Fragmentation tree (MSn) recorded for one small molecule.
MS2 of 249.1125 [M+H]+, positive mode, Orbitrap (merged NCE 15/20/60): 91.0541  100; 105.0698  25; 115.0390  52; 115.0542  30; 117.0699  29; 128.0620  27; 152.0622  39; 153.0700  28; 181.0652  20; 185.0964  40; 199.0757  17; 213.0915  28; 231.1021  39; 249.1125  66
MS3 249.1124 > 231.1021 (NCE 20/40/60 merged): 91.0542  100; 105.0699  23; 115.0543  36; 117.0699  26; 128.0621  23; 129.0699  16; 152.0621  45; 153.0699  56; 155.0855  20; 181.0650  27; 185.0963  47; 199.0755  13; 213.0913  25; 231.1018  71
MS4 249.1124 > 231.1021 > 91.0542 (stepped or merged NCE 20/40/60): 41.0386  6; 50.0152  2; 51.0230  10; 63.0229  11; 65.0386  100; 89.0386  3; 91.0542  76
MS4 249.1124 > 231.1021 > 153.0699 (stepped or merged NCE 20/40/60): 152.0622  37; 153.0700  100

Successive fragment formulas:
C14H17O4+ -(H2O)-> C14H15O3+ -(C7H8O3)-> C7H7+
C14H17O4+ -(H2O)-> C14H15O3+ -(C2H6O3)-> C12H9+
Predicted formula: C14H16O4. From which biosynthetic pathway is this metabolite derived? Shikimates and Phenylpropanoids > Styrylpyrones > Kavalactones and derivatives. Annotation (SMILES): COC1=CC(=O)OC(CCc2ccccc2)C1O. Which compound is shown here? (+)-Dihydrokawain-5-ol. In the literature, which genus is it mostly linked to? Piper.
